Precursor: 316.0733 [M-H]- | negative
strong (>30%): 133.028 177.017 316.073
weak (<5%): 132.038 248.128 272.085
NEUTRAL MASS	317.0812
FORMULA	C15H12FN3O4
SMILES	COc1ccc(COC(=O)c2ccc3n[nH]c(=O)n3c2)cc1F
INSTRUMENT	Bruker timsTOF Pro 2
COLLISION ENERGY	20 eV
CCS	180.9
